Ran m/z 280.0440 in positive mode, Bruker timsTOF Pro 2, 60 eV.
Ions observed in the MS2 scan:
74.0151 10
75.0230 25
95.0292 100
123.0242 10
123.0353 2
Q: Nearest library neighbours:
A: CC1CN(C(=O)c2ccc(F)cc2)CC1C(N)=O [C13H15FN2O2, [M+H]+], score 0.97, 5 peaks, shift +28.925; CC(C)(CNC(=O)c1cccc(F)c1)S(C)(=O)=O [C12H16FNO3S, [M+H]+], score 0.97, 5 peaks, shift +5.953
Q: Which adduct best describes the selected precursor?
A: [M+H]+
Q: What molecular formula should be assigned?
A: C13H10FNO3S
Q: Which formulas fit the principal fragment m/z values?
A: 123.0242 C7H4FO+, 95.0292 C6H4F+, 75.0230 C6H3+, 74.0151 C6H2+
Q: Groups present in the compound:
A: ester, amide, methoxy, benzene ring, thiophene, aryl fluoride
Q: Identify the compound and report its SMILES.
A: COC(=O)c1csc(NC(=O)c2cccc(F)c2)c1
Q: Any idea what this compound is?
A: methyl 5-(3-fluorobenzamido)thiophene-3-carboxylate
